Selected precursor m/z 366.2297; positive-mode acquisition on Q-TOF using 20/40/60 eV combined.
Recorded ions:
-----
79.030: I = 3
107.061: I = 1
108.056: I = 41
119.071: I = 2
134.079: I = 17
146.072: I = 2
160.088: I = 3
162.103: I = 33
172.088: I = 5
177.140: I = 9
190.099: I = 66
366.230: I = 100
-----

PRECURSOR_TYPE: [M+H]+. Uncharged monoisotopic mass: 365.2216. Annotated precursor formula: C21H28N5O+. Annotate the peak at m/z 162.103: C9H12N3+. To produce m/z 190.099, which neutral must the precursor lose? C11H16N2. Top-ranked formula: C21H27N5O. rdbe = 11. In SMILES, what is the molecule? Cc1ccccc1N1CCN(C(=O)C2CCN(c3cnccn3)CC2)CC1.
